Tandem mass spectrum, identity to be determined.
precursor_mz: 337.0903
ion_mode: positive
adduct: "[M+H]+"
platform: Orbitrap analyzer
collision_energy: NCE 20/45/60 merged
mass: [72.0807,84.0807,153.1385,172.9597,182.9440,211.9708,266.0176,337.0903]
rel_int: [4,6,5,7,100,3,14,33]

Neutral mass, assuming [M+H]+: 337.0903 - 1.0073 = 336.0830 Da.
Elemental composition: C16H21BrN2O, -2.1 ppm, RDBE 7.
Consistent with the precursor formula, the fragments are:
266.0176 C12H13BrNO+, loss of pyrrolidine (C4H9N)
182.9440 C7H4BrO+, loss of C9H18N2
153.1385 C9H17N2+, loss of C7H5BrO
84.0807 C5H10N+, loss of C11H12BrNO; tetrahydropyridinium (piperidine type)
72.0807 C4H10N+, loss of C12H12BrNO
Substructures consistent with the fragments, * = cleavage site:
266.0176 *C1CCN(C(=O)c2cccc(Br)c2)CC1
182.9440 *C(=O)c1cccc(Br)c1
153.1385 *N1CCC(N2CCCC2)CC1
72.0807 *N1CCCC1
Formula C16H21BrN2O - structure O=C(c1cccc(Br)c1)N1CCC(N2CCCC2)CC1.
